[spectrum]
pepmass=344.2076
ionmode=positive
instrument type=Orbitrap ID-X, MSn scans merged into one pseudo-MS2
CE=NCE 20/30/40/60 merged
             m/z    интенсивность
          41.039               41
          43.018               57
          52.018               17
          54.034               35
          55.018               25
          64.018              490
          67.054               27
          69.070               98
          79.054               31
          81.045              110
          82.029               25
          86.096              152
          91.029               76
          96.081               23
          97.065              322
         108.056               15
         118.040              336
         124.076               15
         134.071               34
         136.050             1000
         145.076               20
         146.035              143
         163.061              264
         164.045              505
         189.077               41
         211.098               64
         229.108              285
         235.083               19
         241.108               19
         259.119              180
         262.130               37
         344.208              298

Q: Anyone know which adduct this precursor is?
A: [M+H]+
Q: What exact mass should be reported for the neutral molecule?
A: 343.2008
Q: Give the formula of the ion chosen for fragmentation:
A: C18H26N5O2+
Q: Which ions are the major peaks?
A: 259.119 C13H15N4O2+, 229.108 C12H13N4O+, 163.061 C7H7N4O+, 118.040 C6H4N3+, 97.065 C6H9O+
Q: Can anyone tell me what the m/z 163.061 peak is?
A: C7H7N4O+
Q: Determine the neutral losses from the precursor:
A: C5H11N (piperidine) to 259.119
Q: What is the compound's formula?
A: C18H25N5O2
Q: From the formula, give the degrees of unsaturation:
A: 9
Q: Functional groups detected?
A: amide, tertiary amine, pyridine, piperidine, imidazole
Q: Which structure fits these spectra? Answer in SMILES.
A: O=C(NCC1(N2CCCCC2)CCOCC1)c1ccc2[nH]cnc2n1
